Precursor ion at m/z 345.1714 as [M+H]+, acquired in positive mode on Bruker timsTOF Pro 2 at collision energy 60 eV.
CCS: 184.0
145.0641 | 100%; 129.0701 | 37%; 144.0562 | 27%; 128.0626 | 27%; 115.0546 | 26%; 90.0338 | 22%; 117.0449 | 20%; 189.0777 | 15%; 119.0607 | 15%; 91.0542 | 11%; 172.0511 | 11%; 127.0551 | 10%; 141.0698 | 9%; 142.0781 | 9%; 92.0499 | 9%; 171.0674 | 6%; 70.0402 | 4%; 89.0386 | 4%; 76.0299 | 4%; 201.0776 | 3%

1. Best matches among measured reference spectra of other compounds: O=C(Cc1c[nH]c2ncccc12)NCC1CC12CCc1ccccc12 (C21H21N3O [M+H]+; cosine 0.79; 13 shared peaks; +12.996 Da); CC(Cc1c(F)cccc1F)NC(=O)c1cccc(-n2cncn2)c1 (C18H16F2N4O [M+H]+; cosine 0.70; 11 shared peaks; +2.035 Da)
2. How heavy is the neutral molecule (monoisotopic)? 344.1637
3. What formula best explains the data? C21H20N4O
4. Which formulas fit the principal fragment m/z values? 189.0777 C9H9N4O+, 145.0641 C10H9O+, 144.0562 C8H6N3+, 129.0701 C10H9+, 128.0626 C10H8+, 115.0546 C9H7+, 91.0542 C7H7+, 90.0338 C6H4N+
5. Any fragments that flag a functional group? 91.0542 = benzyl/tropylium
6. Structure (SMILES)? O=C(NCC1CC12CCc1ccccc12)c1cccc(-n2cncn2)c1
